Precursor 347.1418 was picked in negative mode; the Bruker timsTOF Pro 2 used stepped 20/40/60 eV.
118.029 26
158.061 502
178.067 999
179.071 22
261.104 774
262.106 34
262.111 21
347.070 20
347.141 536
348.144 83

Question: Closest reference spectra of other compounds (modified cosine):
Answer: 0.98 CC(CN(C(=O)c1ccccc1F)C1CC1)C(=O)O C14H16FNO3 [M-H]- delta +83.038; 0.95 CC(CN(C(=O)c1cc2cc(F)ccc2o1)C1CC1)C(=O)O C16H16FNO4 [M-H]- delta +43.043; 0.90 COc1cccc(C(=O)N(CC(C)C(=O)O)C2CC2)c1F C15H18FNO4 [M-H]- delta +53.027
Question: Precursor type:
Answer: [M-H]-
Question: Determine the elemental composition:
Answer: C18H21FN2O4
Question: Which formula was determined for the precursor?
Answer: C18H20FN2O4-
Question: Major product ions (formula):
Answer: 178.067 C10H9FNO-; 158.061 C10H8NO-
Question: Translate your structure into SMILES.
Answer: c1cc(N2CCCC2=O)cc(C(=O)N(CC(C)C(=O)O)C2CC2)c1F
